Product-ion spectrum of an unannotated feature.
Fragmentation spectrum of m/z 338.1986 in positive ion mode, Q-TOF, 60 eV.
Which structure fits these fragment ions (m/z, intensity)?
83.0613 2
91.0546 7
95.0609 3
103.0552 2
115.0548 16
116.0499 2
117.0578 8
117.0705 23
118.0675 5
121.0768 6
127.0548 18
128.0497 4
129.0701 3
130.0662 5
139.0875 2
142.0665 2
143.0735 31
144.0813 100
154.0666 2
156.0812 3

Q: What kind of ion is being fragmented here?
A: [M+H]+
Q: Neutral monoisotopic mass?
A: 337.1903
Q: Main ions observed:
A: 144.0813 C10H10N+; 143.0735 C10H9N+; 127.0548 C10H7+
Q: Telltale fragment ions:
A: 130.0662 = indolylmethyl (quinolinium)
Q: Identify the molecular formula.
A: C19H23N5O
Q: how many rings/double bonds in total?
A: 11
Q: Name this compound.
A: N-[2-(1H-indol-3-yl)ethyl]-2-[3-(4-methyl-1H-pyrazol-1-yl)azetidin-1-yl]acetamide
Q: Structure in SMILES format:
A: Cc1cnn(C2CN(CC(=O)NCCc3c[nH]c4ccccc34)C2)c1
